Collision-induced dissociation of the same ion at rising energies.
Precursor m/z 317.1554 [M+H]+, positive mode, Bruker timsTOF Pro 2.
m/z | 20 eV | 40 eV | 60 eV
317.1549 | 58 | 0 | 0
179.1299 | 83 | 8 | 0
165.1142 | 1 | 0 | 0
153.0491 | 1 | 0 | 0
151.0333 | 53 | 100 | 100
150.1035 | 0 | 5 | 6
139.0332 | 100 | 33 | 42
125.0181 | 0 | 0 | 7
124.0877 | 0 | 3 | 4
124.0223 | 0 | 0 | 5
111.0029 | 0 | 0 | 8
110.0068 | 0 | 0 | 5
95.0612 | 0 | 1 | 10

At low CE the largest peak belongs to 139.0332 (C6H7N2S+); by high CE, 151.0333 (C7H7N2S+) is largest.
- Which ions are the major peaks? 179.1299 C9H15N4+, 151.0333 C7H7N2S+, 139.0332 C6H7N2S+, 95.0612 C5H7N2+
- Give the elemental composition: C15H20N6S
- SMILES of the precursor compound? CCc1nc2n(n1)CC(NCc1c(C)nc3sccn13)CC2
